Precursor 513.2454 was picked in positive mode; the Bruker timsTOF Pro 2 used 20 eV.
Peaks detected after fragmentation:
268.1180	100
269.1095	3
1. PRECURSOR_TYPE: [2M+Na]+
2. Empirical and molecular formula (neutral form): C12H15N5O
3. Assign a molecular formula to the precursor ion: C24H30N10NaO2+
4. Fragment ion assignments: 268.1180 C12H15N5NaO+
5. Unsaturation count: 8
